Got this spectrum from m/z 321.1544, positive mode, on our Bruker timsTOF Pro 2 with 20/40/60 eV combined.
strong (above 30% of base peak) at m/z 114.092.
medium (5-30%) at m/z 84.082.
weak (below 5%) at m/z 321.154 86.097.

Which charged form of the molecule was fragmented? [M+H]+. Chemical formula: C13H19F3N4O2. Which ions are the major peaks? 114.092 C6H12NO+, 86.097 C5H12N+, 84.082 C5H10N+. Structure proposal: CCN1CCOCC1CC(=O)Nc1ccn(CC(F)(F)F)n1. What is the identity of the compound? 2-(4-ethylmorpholin-3-yl)-N-[1-(2,2,2-trifluoroethyl)-1H-pyrazol-3-yl]acetamide.
